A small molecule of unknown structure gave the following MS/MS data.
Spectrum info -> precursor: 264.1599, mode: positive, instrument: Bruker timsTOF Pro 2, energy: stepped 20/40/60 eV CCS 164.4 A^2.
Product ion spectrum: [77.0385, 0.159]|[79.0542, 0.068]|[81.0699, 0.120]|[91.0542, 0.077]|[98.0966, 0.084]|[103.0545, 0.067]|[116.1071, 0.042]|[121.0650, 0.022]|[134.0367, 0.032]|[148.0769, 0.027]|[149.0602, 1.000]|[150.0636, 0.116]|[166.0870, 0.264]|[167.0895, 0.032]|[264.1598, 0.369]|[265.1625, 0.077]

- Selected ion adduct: [M+H]+
- Neutral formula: C15H21NO3
- Structure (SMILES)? c1c(CC)ccc(C(=O)NC2CC(O)C2(C)C)c1O
